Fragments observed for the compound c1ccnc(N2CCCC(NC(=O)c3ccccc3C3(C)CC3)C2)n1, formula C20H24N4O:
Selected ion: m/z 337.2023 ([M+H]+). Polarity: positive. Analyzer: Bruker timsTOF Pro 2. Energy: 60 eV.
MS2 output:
**large [> 30 %]** 91.0548 108.0562 [C5H6N3+] 131.0863 [C10H11+] 134.0718 [C7H8N3+]
**medium [5–30 %]** 79.0301 [C4H3N2+] 96.0562 [C4H6N3+] 106.0404 [C5H4N3+] 107.0610 [C6H7N2+] 115.0548 [C9H7+] 116.0626 [C9H8+] 120.0564 [C6H6N3+] 129.0704 [C10H9+] 133.0644 [C9H9O+] 162.1033 [C9H12N3+]
**small [≤ 5 %]** 81.0456 [C4H5N2+] 128.0626 [C10H8+]
